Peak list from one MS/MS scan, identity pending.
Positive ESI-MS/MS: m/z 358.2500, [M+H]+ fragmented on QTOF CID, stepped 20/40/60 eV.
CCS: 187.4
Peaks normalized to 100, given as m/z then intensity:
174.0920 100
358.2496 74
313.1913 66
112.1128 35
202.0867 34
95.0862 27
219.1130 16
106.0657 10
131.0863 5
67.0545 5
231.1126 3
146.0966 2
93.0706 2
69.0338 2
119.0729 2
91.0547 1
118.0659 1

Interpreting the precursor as [M+H]+ gives M = 358.2500 - 1.0073, i.e. 357.2427 Da.
Candidate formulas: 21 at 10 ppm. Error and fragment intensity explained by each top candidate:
C21H31N3O2 +3.1 ppm, 100%
C16H32ClN7 +5.5 ppm, 97%
C14H28FN9O +7.4 ppm, 68%
Looks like C21H31N3O2 is the answer: fragments fit, +3.1 ppm, RDBE 8.
Diagnostic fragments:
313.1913 C19H25N2O2+, loss of dimethylamine or ethylamine (C2H7N)
219.1130 C12H15N2O2+, loss of C9H17N
202.0867 C12H12NO2+, loss of C9H20N2
174.0920 C11H12NO+, loss of C10H20N2O
112.1128 C7H14N+, loss of C14H18N2O2
106.0657 C7H8N+, loss of C14H24N2O2
95.0862 C7H11+, loss of C14H21N3O2
Fragmentation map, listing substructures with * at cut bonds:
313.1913 *C1(CNC(=O)Cc2ccc(N3CCCC3=O)cc2)CCCCC1
219.1130 *NC(=O)Cc1ccc(N2CCCC2=O)cc1
202.0867 *C(=O)Cc1ccc(N2CCCC2=O)cc1
174.0920 *Cc1ccc(N2CCCC2=O)cc1
Identified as CN(C)C1(CNC(=O)Cc2ccc(N3CCCC3=O)cc2)CCCCC1 (molecular formula C21H31N3O2).
